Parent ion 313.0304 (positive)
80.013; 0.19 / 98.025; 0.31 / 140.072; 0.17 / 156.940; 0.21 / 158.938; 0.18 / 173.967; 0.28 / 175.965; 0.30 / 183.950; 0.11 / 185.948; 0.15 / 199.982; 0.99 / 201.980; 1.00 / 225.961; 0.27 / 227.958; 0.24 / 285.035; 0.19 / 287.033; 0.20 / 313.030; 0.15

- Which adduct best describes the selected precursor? [M+H]+
- Proposed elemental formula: C11H13BrN4O2
- Neutral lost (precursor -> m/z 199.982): C5H7NO2
- Connectivity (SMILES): CC(C)N1C(=O)CC(Nc2ncc(Br)cn2)C1=O
- Which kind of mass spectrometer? Bruker timsTOF Pro 2
- Energy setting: stepped 20/40/60 eV
- Collision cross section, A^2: 161.7
